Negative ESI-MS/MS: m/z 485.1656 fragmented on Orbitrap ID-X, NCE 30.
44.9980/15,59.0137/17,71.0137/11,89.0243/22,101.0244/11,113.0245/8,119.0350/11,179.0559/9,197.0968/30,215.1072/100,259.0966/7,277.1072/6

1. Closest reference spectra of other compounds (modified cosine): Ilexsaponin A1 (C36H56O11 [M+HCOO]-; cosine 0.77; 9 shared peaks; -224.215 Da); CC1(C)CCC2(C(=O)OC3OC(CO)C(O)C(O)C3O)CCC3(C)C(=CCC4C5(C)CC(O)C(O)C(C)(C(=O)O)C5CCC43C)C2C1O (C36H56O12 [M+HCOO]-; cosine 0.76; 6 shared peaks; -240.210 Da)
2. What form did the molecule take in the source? [M+HCOO]-
3. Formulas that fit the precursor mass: C21H28O10 (-1.9 ppm), C16H27F6N2O3P (+2.4 ppm), C25H29ClN2OS (-3.4 ppm), C13H29ClN10OS2 (+4.1 ppm), C28H25ClN2O (+4.2 ppm); 112 CHNOPSFCl formulas within 5 ppm
4. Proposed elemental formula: C21H28O10
5. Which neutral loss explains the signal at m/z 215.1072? C8H14O10
6. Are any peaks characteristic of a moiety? 113.0245 = hexuronic-acid or hexose ring fragment, 59.0137 = acetate or sugar cross-ring ion
7. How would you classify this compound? Organooxygen compounds / Carbohydrates and carbohydrate conjugates
8. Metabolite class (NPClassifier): Terpenoids / Sesquiterpenoids / Guaiane sesquiterpenoids
9. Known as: Cichorioside B
10. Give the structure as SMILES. CC1=C2C(=O)C=C(COC3OC(CO)C(O)C(O)C3O)C2C2OC(=O)C(C)C2C(O)C1
